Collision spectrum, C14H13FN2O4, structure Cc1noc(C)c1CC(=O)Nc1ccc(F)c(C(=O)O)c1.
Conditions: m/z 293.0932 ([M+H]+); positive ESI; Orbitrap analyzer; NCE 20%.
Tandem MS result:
110.0596  20 (C6H8NO+), 136.0752  14 (C8H10NO+), 138.0543  2 (C7H8NO2+), 275.0825  49 (C14H12FN2O3+), 293.0932  100 (C14H14FN2O4+)
